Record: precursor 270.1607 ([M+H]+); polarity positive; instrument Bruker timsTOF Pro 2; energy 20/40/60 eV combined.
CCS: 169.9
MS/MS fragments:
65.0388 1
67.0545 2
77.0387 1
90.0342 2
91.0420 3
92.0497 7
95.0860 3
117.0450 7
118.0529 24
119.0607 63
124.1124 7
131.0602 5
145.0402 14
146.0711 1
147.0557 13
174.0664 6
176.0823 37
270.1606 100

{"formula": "C16H19N3O", "smiles": "CN(C(=O)c1c[nH]c2ncccc12)C(C1CC1)C1CC1"}
